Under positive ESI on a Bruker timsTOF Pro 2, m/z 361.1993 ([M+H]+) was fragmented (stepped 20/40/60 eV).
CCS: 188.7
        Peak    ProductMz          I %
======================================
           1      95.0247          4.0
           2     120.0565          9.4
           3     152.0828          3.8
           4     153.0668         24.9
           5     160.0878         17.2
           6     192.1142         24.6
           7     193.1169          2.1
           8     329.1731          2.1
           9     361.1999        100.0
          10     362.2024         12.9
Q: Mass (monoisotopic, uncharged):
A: 360.1910
Q: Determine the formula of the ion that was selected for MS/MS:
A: C17H25N6O3+
Q: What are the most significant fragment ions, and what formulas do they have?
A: 192.1142 C10H14N3O+, 160.0878 C9H10N3+, 153.0668 C7H9N2O2+, 152.0828 C7H10N3O+, 120.0565 C6H6N3+, 95.0247 C4H3N2O+
Q: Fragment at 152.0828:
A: C7H10N3O+
Q: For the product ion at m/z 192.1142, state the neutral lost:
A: C7H11N3O2
Q: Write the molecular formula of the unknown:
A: C17H24N6O3
Q: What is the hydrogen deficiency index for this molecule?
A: 9
Q: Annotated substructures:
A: amide; methoxy; pyrrolidine; pyrazole; pyrimidine
Q: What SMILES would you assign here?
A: COCCn1ccc(C(=O)NCC2CC(OC)CN2c2ccncn2)n1
